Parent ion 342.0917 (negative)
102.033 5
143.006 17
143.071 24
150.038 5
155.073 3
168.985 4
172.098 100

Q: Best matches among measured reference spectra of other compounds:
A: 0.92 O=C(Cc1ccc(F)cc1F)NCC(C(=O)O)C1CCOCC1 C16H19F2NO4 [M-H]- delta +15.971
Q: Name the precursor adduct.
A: [M-H]-
Q: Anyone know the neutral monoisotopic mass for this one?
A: 343.0987
Q: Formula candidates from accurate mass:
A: C16H19ClFNO4 (+0.9 ppm), C11H20Cl2FN5O2 (+3.4 ppm), C11H19ClF5NO3 (+4.7 ppm); 75 CHNOPSFCl formulas within 10 ppm
Q: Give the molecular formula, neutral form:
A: C16H19ClFNO4
Q: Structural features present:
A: carboxylic acid; amide; benzene ring; aryl fluoride; aryl chloride
Q: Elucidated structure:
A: O=C(Cc1ccc(F)cc1Cl)NCC(C(=O)O)C1CCOCC1
Q: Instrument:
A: Bruker timsTOF Pro 2
Q: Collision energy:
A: 60 eV
Q: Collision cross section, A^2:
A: 178.5
